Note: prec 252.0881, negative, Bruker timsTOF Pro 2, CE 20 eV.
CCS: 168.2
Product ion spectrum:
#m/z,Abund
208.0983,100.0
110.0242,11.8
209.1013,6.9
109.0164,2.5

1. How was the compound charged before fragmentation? [M-H]-
2. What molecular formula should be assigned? C12H15NO5
3. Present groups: carboxylic acid, amide, furan
4. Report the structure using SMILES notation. O=C(O)c1ccc(C(=O)NCC2CCCOC2)o1
